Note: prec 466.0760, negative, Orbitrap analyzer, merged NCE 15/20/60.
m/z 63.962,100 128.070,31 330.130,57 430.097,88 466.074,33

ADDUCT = [M+Cl]-
CANDIDATE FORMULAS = C21H22ClN3O3S (-1.0 ppm), C14H27ClF4NO3PS (-1.8 ppm), C17H25Cl2F2NO5 (-2.8 ppm), C15H24Cl2F5NO3 (+2.9 ppm); 122 CHNOPSFCl formulas within 5 ppm
FORMULA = C21H22ClN3O3S
GROUPS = amide; aniline nitrogen; sulfonamide; benzene ring; indole; aryl chloride
SMILES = O=C(NCCc1c[nH]c2ccccc12)c1ccc(Cl)c(N2CCCCS2(=O)=O)c1
